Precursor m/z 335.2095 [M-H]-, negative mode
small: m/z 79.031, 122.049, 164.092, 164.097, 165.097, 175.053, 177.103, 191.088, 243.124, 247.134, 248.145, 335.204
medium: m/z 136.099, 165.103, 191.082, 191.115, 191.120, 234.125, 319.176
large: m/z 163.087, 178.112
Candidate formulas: C17H28N4O3 (+1.9 ppm), C11H29N8O2P (+5.0 ppm), C15H25FN8 (-5.5 ppm), C17H28F4N2 (-6.2 ppm), C12H26F2N8O (-8.9 ppm); 19 CHNOPSFCl formulas within 10 ppm. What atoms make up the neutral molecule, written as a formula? C17H28N4O3. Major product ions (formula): 319.176 C16H23N4O3-, 243.124 C13H15N4O-, 234.125 C12H16N3O2-, 191.082 C10H11N2O2-, 165.103 C9H13N2O-, 163.087 C9H11N2O-, 122.049 C6H6N2O-, 79.031 C4H3N2-. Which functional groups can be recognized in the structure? amide; methoxy; tertiary amine; piperazine; pyrimidine. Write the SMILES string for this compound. COCCN1CCN(C(=O)c2c(C)nc(C(C)(C)C)[nH]c2=O)CC1. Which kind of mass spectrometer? Bruker timsTOF Pro 2. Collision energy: 60 eV. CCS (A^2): 193.2.
